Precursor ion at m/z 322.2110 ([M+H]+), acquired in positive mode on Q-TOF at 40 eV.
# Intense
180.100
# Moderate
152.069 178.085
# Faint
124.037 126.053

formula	C15H26F3N3O
smiles	NC(=O)C1CCCCC1NC1CCN(CCC(F)(F)F)CC1
